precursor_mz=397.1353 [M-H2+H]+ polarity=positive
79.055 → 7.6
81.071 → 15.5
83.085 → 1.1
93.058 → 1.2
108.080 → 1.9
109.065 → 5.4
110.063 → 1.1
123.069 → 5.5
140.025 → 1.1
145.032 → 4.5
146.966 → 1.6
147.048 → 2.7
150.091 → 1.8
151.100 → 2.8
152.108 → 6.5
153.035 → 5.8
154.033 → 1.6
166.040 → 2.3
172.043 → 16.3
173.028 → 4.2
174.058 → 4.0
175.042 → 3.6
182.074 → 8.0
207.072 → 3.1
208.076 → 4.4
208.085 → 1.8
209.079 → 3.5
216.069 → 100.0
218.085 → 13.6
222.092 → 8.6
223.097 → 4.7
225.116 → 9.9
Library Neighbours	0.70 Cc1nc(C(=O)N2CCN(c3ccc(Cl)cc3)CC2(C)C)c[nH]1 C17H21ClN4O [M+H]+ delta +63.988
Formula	C19H27ClN2O3S
Groups	amide, sulfone, aniline nitrogen, benzene ring, piperazine, aryl chloride
Smiles	CC1(C)CN(c2ccc(Cl)cc2)CCN1C(=O)CC1CCCS(=O)(=O)C1
Instrument	Bruker timsTOF Pro 2
Collision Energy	40 eV
Ccs	189.2
